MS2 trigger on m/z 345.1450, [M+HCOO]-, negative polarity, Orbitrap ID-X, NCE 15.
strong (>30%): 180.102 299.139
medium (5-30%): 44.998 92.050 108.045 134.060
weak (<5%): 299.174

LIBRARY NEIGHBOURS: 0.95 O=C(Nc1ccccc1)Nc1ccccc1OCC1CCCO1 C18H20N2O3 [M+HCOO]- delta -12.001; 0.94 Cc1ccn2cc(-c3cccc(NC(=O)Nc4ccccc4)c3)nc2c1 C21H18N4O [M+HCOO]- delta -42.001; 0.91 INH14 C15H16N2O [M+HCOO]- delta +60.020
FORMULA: C17H20N2O3
RDBE: 9
GROUPS: urea, benzene ring
SMILES: CCOCCOc1ccccc1NC(=O)Nc1ccccc1
